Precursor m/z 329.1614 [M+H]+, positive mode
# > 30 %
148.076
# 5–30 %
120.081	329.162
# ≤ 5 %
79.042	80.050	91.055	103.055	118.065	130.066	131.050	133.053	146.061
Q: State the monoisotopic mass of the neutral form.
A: 328.1535
Q: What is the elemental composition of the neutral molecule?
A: C17H20N4O3
Q: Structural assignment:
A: Cc1noc(C2CC2)c1NC(=O)NC1CCOC1c1ccncc1
Q: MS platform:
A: Bruker timsTOF Pro 2
Q: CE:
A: stepped 20/40/60 eV
Q: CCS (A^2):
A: 184.0
